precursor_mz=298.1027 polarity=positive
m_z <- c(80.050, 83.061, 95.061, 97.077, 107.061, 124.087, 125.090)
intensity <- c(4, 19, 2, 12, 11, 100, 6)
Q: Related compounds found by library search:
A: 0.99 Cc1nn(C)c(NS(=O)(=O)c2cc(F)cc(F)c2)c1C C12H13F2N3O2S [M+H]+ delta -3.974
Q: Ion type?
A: [M+H]+
Q: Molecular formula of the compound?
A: C13H16FN3O2S
Q: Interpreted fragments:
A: 124.087 C6H10N3+, 107.061 C6H7N2+, 97.077 C5H9N2+, 80.050 C5H6N+
Q: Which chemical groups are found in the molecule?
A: sulfonamide, benzene ring, pyrazole, aryl fluoride
Q: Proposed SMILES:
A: Cc1ccc(S(=O)(=O)Nc2c(C)c(C)nn2C)cc1F
Q: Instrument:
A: Bruker timsTOF Pro 2
Q: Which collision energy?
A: 60 eV
Q: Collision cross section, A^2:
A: 164.5
